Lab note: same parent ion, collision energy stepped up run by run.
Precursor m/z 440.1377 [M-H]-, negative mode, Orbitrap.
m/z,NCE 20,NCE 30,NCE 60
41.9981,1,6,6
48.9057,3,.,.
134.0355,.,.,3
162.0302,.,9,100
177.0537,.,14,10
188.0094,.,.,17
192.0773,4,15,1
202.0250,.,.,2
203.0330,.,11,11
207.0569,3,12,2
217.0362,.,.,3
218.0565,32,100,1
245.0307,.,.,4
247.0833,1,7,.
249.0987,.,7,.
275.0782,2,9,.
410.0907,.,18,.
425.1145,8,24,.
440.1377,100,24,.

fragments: 425.1145 C20H16FN5O5-, 410.0907 C19H13FN5O5-, 218.0565 C10H8N3O3-, 203.0330 C9H5N3O3-, 192.0773 C9H10N3O2-, 177.0537 C8H7N3O2-
formula: C21H20FN5O5
smiles: COc1cc2nc(NC(=O)CN3C(=O)NC(C)(c4ccc(F)cc4)C3=O)[nH]c2cc1OC
